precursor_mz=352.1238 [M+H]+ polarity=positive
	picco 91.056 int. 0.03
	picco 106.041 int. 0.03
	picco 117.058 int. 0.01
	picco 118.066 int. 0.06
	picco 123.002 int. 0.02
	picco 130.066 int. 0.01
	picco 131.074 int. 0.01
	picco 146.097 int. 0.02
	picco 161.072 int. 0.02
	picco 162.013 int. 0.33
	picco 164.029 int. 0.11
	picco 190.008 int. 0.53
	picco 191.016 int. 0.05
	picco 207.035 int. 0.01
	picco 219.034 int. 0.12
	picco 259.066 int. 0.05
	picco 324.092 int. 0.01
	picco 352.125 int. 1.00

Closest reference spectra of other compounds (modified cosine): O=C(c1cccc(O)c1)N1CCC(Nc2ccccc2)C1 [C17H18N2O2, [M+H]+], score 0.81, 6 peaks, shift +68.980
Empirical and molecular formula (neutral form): C18H17N5OS
Report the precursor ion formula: C18H18N5OS+
How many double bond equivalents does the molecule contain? 13
Identify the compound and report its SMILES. c1ccnc(-c2ncc(C(=O)N3CCC(Nc4ccccc4)C3)s2)n1
Instrument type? Bruker timsTOF Pro 2
Which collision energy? 20/40/60 eV combined
